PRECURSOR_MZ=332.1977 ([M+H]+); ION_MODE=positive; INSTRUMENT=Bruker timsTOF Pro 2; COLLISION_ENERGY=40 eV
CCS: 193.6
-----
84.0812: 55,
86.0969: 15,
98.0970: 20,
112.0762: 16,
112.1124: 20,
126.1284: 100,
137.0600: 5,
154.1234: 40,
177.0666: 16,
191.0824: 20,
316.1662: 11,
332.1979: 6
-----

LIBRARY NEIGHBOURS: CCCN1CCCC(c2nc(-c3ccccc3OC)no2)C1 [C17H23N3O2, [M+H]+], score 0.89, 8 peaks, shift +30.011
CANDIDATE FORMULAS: C13H28F3N3OS (-0.3 ppm), C11H25N9OS (+0.4 ppm), C18H25N3O3 (+2.5 ppm), C16H27F2N3S (+3.2 ppm), C12H27F2N3O5 (-4.4 ppm); 24 CHNOPSFCl formulas within 10 ppm
FORMULA: C18H25N3O3
RDBE: 8
GROUPS: methoxy, tertiary amine, benzene ring, piperidine
SMILES: CCCN1CCCC(c2nc(-c3ccc(OC)c(OC)c3)no2)C1
